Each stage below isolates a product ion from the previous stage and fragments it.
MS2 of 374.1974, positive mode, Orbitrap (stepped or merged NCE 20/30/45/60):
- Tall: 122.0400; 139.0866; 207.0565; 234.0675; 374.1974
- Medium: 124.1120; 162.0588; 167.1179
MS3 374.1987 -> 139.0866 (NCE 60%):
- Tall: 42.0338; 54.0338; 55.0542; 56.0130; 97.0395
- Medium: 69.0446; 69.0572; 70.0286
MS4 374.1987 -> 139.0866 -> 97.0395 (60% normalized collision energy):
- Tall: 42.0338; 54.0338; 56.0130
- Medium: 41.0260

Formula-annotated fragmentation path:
C19H25FN5O2+ -(C12H14FN3O)-> C7H11N2O+ -(C3H6)-> C4H5N2O+
Question: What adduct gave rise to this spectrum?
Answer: [M+H]+
Question: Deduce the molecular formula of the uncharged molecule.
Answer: C19H24FN5O2
Question: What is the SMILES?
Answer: NC(=O)C1CC(C(=O)N2CCC(N3CCCC3)C2)=NN1c1ccc(F)cc1
